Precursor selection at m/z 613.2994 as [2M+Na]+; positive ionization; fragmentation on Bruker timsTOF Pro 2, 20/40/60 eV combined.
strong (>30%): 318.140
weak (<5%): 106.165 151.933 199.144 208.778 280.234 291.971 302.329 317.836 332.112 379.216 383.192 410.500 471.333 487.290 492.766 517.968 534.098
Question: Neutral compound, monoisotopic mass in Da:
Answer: 295.1545
Question: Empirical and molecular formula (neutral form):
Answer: C15H17N7
Question: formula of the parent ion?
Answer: C30H34N14Na+
